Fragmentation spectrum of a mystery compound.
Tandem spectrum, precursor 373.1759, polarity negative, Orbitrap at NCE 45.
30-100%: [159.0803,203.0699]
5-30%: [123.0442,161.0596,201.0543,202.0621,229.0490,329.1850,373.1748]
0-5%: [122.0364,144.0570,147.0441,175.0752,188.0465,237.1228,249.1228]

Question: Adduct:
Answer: [M-H]-
Question: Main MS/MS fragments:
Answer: 229.0490 C13H9O4-, 203.0699 C12H11O3-, 159.0803 C11H11O-
Question: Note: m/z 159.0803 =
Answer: C11H11O-
Question: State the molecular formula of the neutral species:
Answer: C20H26N2O5
Question: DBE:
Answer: 9
Question: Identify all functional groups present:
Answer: amide; phenol; tertiary amine; benzene ring; morpholine
Question: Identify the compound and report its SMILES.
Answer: Cc1c(CC(=O)NCCCN2CCOCC2)c(=O)oc2c(C)c(O)ccc12
